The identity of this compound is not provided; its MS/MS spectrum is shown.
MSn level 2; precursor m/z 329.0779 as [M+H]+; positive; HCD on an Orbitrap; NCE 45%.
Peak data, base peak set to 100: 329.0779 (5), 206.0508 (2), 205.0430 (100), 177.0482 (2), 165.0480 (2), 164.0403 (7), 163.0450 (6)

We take [M+H]+, so the intact neutral weighs 329.0779 - 1.0073 = 328.0706 Da.
Formula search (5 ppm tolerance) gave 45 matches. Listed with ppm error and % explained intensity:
C17H16N2OS2 +0.7 ppm, 100%
C14H17FN2O2S2 -2.8 ppm, 100%
C14H14F2N2O3S +4.0 ppm, 100%
Fragment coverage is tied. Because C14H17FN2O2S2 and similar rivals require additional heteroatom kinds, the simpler C17H16N2OS2 is chosen (+0.7 ppm; RDBE 11).
Identify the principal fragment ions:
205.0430 C10H9N2OS+, loss of C7H8S
164.0403 C8H8N2S+, loss of C9H9OS
163.0450 C9H9NS+, loss of C8H8NOS
Explained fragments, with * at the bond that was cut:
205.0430 *CC(=O)Nc1ccc2nc(C)sc2c1
164.0403 *Nc1ccc2nc(C)sc2c1
Identified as Cc1ccc(SCC(=O)Nc2ccc3nc(C)sc3c2)cc1 (molecular formula C17H16N2OS2).
